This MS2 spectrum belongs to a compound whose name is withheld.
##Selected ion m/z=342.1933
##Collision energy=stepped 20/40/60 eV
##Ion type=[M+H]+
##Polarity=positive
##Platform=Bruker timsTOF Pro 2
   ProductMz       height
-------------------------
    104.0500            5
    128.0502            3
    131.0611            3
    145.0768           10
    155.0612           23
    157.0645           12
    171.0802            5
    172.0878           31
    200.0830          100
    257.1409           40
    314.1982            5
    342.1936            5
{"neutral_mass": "341.1852", "precursor_ion": "C18H24N5O2+", "formula": "C18H23N5O2", "rdbe": "10", "smiles": "N(c1cccc(C(=O)N2CCN(C)C(=O)C2(C)C)c1)c1cnn(C)c1"}
